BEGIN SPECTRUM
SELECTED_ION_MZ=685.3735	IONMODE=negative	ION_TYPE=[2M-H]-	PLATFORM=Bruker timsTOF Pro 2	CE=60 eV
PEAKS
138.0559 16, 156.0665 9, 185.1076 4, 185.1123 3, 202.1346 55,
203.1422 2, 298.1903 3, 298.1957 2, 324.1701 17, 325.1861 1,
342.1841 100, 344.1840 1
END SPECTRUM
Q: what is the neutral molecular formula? C19H25N3O3. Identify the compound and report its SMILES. CCC(C)C(NC(=O)C1CCC(C(=O)O)C1)c1nc2ccccc2[nH]1.
